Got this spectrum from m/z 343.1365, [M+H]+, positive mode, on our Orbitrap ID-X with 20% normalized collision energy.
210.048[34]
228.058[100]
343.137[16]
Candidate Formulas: C18H16F2N4O (0.0 ppm), C10H18ClF3N8 (-0.8 ppm), C20H20ClFN2 (-2.0 ppm), C14H25Cl2FN2O2 (+4.4 ppm), C15H22F4O2S (+4.6 ppm); 35 CHNOPSFCl formulas within 5 ppm
Formula: C18H16F2N4O
Precursor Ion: C18H17F2N4O+
Groups: amide, benzene ring, pyrazole, pyrimidine
Smiles: Cc1cc(C(F)F)n2ncc(C(=O)N3CCc4ccccc4C3)c2n1
